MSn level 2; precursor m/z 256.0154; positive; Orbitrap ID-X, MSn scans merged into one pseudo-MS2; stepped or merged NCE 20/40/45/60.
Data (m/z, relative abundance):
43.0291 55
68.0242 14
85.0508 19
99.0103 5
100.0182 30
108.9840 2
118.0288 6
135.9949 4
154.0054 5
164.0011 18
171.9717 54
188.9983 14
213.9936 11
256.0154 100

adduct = [M+H]+
neutral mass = 255.0079
precursor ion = C9H8Cl2N5+
formula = C9H7Cl2N5
rdbe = 8
class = Halobenzenes
groups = benzene ring, aryl chloride
smiles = Clc1ccc(Cl)c(-c2nc(N)nc(N)n2)c1
name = Irsogladine
